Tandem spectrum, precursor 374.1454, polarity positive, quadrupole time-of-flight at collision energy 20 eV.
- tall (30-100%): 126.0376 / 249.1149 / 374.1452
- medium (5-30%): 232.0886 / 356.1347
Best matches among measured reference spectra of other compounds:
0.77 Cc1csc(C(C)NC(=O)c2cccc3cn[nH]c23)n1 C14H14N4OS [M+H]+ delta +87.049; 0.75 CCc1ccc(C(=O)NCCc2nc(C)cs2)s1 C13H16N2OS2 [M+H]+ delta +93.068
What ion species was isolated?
[M+H]+
Which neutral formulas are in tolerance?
C18H20FN5OS (+2.3 ppm), C20H21ClFN3O (+6.4 ppm), C12H25ClFN5O3S (+8.2 ppm), C18H17F2N5O2 (+8.3 ppm), C16H20N7O2P (-9.3 ppm); 88 CHNOPSFCl formulas within 10 ppm
Empirical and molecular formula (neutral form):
C18H20FN5OS
Product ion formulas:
356.1347 C18H19FN5S+; 249.1149 C12H14FN4O+; 232.0886 C12H11FN3O+; 126.0376 C6H8NS+
Identify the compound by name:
1-(2-fluorophenyl)-N-[2-(5-methyl-1,3-thiazol-2-yl)ethyl]-5-propyl-1H-1,2,4-triazole-3-carboxamide
Annotation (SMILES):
CCCc1nc(C(=O)NCCc2ncc(C)s2)nn1-c1ccccc1F
